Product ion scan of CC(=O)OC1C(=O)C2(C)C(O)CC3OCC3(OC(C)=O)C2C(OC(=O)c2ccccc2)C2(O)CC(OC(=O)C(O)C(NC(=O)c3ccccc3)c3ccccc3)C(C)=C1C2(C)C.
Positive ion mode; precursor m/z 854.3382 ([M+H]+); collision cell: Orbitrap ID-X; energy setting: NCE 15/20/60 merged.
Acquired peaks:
77.0384 8 C6H5+
79.0540 7 C6H7+
91.0540 16 C7H7+
95.0489 31 C6H7O+
105.0333 100 C7H5O+
105.0697 14
122.0598 16 C7H8NO+
133.0646 5
240.1023 28 C15H14NO2+
263.1436 7
268.0974 16 C16H14NO3+
281.1545 10
286.1081 31 C16H16NO4+
309.1494 14
327.1599 12
509.2184 6 C29H33O8+
